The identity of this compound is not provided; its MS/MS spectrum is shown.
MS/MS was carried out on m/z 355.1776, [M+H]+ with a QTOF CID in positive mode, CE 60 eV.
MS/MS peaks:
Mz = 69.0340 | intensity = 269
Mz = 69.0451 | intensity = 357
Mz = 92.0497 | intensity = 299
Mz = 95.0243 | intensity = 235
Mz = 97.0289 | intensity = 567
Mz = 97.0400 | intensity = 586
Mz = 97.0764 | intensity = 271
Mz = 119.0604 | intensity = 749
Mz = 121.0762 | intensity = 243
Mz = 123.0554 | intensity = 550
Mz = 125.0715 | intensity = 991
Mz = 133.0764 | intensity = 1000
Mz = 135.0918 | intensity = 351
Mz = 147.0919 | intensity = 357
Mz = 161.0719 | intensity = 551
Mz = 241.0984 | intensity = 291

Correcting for [M+H]+, the parent compound comes out at 355.1776 - 1.0073 = 354.1703 Da.
Mass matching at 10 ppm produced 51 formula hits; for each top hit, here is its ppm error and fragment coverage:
C16H23FN4O4 0.0 ppm, 96%
C19H22N4O3 +3.2 ppm, 100%
C14H23ClN8O +5.6 ppm, 100%
C13H23N8O2P +6.1 ppm, 100%
C12H19FN10O2 +7.6 ppm, 100%
Tie-break: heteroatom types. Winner C19H22N4O3 (+3.2 ppm, RDBE 11); runner-up C14H23ClN8O needs more element kinds.
Taking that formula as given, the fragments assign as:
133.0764 C8H9N2+, loss of C11H14N2O3
125.0715 C6H9N2O+, loss of C13H14N2O2
119.0604 C7H7N2+, loss of C12H16N2O3
97.0400 C4H5N2O+, loss of C15H18N2O2
97.0289 C5H5O2+, loss of C14H18N4O
The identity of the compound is CCn1ccnc1C1OCCC1C(=O)N1CC(=O)N(C)c2ccccc21, formula C19H22N4O3.
